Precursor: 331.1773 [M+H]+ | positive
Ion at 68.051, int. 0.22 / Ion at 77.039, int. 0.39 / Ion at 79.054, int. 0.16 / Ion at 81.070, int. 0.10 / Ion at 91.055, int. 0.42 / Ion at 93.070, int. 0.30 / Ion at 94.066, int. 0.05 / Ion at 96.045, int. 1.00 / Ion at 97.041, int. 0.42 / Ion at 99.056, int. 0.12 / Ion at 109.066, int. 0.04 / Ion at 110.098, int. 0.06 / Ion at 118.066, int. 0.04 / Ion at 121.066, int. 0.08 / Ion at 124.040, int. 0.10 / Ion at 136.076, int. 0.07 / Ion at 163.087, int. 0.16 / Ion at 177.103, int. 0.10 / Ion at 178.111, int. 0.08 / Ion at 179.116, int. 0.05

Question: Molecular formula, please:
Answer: C17H22N4O3
Question: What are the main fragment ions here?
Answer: 163.087 C9H11N2O+, 99.056 C4H7N2O+, 97.041 C4H5N2O+, 96.045 C5H6NO+, 93.070 C7H9+, 91.055 C7H7+, 79.054 C6H7+, 68.051 C4H6N+
Question: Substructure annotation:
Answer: amide; pyrrolidine
Question: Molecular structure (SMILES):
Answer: CCc1nnc(C23CCCC2CN(C(=O)c2oc(C)nc2C)C3)o1
Question: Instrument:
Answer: Bruker timsTOF Pro 2
Question: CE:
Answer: 60 eV
Question: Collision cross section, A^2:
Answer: 178.9
